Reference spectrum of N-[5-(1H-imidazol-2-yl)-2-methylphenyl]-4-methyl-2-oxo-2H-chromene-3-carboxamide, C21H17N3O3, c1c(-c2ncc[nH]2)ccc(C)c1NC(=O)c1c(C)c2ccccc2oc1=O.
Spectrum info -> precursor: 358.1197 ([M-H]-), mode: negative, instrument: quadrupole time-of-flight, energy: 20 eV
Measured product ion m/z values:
358.1196 723 C21H16N3O3-
314.1300 999 C20H16N3O-
296.1197 35
198.0678 775 C11H8N3O-
159.0455 271 C10H7O2-
